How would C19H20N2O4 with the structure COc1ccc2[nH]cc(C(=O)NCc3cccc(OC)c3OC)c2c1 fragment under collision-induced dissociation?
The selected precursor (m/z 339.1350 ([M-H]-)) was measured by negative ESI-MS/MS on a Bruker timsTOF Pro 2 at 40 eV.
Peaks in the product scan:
high | 131.0381 [C8H5NO-] 135.0325 136.0408 150.0564 [C8H8NO2-] 158.0244 [C9H4NO2-] 324.1131 [C18H16N2O4-]
mid | 173.0353 [C9H5N2O2-] 251.0590 265.0385 266.0823
